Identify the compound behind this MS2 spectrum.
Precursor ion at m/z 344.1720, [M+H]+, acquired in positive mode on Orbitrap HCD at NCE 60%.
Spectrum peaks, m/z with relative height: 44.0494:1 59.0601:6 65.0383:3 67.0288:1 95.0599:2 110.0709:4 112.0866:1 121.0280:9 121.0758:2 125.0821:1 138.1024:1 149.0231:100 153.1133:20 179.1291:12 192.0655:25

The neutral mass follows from [M+H]+ as 344.1720 - 1.0073 = 343.1647 Da.
A 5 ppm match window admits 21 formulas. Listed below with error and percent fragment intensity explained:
C17H21N5O3 +0.8 ppm, 100%
C15H23F2N5S +1.5 ppm, 95%
C12H24F3N5OS -1.9 ppm, 88%
C14H22FN5O4 -2.5 ppm, 100%
C12H22ClN9O +3.3 ppm, 100%
Tied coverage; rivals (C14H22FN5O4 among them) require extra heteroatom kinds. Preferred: C17H21N5O3, +0.8 ppm, RDBE 10.
My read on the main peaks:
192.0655 C10H10NO3+, loss of C7H12N4
179.1291 C9H15N4+, loss of C8H7NO3
153.1133 C7H13N4+, loss of C10H9NO3
149.0231 C8H5O3+, loss of C9H17N5
121.0280 C7H5O2+, loss of C10H17N5O
Pretty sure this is CCNc1cc(NCCNC(=O)c2ccc3c(c2)OCO3)nc(C)n1 - formula checks out as C17H21N5O3.
Exact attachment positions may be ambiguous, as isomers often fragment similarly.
